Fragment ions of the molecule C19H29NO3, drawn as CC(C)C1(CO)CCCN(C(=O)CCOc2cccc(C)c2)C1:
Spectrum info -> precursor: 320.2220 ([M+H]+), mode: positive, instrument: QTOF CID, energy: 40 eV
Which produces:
81.0700 (20)
84.0810 (17)
91.0546 (23)
98.0968 (13)
109.1014 (14)
121.0653 (54)
123.1171 (10)
140.1439 (97)
158.1547 (78)
163.0762 (15)
194.1546 (10)
212.1650 (100)
